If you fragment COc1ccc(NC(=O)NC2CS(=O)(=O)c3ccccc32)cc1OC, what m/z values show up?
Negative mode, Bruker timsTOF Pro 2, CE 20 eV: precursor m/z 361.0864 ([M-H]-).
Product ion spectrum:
|m/z|Int.|
|-----|-----|
|118.0671|0.08|
|137.0485|0.07|
|144.0456|0.42|
|152.0718|0.07|
|182.0281|1.00|
CCS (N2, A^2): 178.3
